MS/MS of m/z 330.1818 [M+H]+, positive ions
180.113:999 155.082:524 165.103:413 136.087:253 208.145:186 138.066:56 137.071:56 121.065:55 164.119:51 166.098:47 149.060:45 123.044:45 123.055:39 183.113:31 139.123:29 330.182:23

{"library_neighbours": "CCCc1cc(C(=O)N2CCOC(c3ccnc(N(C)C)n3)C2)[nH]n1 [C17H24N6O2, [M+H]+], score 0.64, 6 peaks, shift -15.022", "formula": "C18H23N3O3", "fragments": "208.145 C11H18N3O+, 180.113 C9H14N3O+, 165.103 C9H13N2O+, 138.066 C6H8N3O+, 136.087 C7H10N3+", "rdbe": "9", "groups": "amide, phenol, benzene ring, pyrazole", "smiles": "CCn1nc(C(C)C)cc1C(=O)N1CCOc2cc(O)ccc2C1", "name": "4-[1-ethyl-3-(propan-2-yl)-1H-pyrazole-5-carbonyl]-2,3,4,5-tetrahydro-1,4-benzoxazepin-8-ol", "instrument": "Orbitrap ID-X", "collision_energy": "NCE 45%"}
